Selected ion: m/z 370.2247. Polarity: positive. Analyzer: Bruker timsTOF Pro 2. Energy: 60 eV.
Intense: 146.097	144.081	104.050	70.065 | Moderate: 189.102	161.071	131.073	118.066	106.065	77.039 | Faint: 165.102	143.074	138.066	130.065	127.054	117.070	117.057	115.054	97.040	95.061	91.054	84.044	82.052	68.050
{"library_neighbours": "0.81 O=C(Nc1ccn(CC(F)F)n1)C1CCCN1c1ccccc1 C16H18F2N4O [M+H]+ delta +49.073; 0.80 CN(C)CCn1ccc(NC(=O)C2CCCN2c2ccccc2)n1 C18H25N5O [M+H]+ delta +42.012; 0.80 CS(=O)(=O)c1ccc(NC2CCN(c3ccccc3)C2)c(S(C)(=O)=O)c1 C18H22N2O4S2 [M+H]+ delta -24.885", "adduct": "[M+H]+", "candidate_formulas": "C20H27N5O2 (+2.6 ppm), C12H32ClN9S (-4.2 ppm), C12H31N7O4S (+4.3 ppm), C19H31NO6 (+6.2 ppm), C17H33F2NO3S (+6.8 ppm); 34 CHNOPSFCl formulas within 10 ppm", "formula": "C20H27N5O2", "fragments": "146.097 C10H12N+, 144.081 C10H10N+, 104.050 C7H6N+, 77.039 C6H5+, 70.065 C4H8N+", "smiles": "c1ccccc1N1CCC(NC(=O)N2CCCC2c2noc(C(C)C)n2)C1"}
